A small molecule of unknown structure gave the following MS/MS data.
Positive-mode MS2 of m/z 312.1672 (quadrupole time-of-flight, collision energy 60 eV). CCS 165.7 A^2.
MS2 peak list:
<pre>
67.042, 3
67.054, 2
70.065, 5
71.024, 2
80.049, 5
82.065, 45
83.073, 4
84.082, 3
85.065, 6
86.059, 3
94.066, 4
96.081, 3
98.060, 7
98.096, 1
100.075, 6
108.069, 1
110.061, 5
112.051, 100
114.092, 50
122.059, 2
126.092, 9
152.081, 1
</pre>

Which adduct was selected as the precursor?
[M+H]+
Neutral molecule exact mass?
311.1594
Precursor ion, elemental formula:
C13H22N5O4+
Major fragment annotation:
126.092 C7H12NO+, 114.092 C6H12NO+, 112.051 C4H6N3O+, 98.060 C5H8NO+, 82.065 C5H8N+
Determine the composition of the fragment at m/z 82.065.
C5H8N+
Interpret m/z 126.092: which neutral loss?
C6H10N4O3
Structurally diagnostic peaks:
70.065 = pyrrolinium (proline/pyrrolidine immonium)
Formula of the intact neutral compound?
C13H21N5O4
Q: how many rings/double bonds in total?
6
Groups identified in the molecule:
amide; methoxy; pyrrolidine
Translate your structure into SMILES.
CNC(=O)C1(COC)CCCN1C(=O)Cn1ncn(C)c1=O
